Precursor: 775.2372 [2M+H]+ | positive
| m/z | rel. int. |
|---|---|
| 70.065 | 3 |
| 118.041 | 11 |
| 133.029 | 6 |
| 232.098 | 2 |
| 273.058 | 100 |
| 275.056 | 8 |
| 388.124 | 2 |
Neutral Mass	387.1140
Formula	C20H21NO5S
Smiles	OC(=O)C1CCCN1C(=O)c1ccc(CS(=O)(=O)c2ccc(C)cc2)cc1
Instrument	Bruker timsTOF Pro 2
Collision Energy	60 eV
Ccs	282.0
